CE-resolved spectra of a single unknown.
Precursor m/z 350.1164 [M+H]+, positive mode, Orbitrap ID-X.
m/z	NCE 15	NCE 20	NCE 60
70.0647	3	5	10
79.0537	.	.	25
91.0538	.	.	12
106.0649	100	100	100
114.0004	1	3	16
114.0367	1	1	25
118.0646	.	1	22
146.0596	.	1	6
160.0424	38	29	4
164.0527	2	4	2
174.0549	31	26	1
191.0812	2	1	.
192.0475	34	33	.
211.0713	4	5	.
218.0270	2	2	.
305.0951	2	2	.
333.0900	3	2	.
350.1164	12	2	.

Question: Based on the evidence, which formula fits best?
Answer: C16H19N3O4S
Question: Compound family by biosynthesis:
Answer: Amino acids and Peptides / β-lactams
Question: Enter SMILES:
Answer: CC1(C)SC2C(NC(=O)C(N)c3ccccc3)C(=O)N2C1C(=O)O
Question: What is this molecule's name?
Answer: Ampicillin
